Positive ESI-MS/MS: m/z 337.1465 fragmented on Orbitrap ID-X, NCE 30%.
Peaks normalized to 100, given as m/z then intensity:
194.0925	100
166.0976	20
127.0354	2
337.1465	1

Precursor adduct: [M+H]+
Which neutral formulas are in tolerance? C12H23F3O7 (-1.1 ppm), C16H18F2N4O2 (-1.7 ppm), C17H22FN2O2P (-3.2 ppm), C19H20N4S (-4.9 ppm); 30 CHNOPSFCl formulas within 5 ppm
Candidate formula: C16H18F2N4O2
Main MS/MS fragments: 194.0925 C9H12N3O2+, 166.0976 C8H12N3O+
